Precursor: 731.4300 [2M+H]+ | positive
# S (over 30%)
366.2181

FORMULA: C22H27N3O2
FRAGMENTS: 366.2181 C22H28N3O2+
INSTRUMENT: Bruker timsTOF Pro 2
COLLISION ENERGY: 20 eV
CCS: 264.0
